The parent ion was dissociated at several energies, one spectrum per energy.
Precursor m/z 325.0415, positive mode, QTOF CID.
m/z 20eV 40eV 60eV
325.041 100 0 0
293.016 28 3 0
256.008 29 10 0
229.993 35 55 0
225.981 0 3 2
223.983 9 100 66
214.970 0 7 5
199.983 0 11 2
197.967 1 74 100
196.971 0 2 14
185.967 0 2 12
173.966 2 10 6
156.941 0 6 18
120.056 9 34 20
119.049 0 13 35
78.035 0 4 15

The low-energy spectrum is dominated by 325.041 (C11H14BrN6O+), the high-energy spectrum by 197.967 (C6H5BrN3+).
{"adduct": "[M+H]+", "fragments": "293.016 C10H10BrN6+, 256.008 C9H11BrN3O+, 229.993 C7H9BrN3O+, 223.983 C8H7BrN3+, 199.983 C6H7BrN3+, 197.967 C6H5BrN3+, 196.971 C7H6BrN2+, 185.967 C5H5BrN3+", "formula": "C11H13BrN6O", "smiles": "COC1CC(c2ncn[nH]2)N(c2ncc(Br)cn2)C1", "name": "5-bromo-2-[(2S,4R)-4-methoxy-2-(1H-1,2,4-triazol-5-yl)pyrrolidin-1-yl]pyrimidine"}
